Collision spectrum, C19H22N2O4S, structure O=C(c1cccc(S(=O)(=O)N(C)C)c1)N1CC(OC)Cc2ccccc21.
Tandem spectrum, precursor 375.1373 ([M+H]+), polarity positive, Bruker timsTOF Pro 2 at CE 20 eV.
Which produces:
# m/z	RA	Annotation
212.0385	1.00	C9H10NO3S+
343.1115	0.34	C18H19N2O3S+
375.1378	0.18	C19H23N2O4S+
132.0811	0.09	C9H10N+
214.0359	0.06
Collision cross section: 182.8
